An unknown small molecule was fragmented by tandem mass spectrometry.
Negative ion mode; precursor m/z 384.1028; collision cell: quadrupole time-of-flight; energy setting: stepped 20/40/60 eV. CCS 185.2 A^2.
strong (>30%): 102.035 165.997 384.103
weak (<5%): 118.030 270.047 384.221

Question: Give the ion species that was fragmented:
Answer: [M-H]-
Question: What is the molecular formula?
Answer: C19H19N3O4S
Question: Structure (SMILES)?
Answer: N#Cc1cccc(S(=O)(=O)NC(C(=O)N2CCOCC2)c2ccccc2)c1
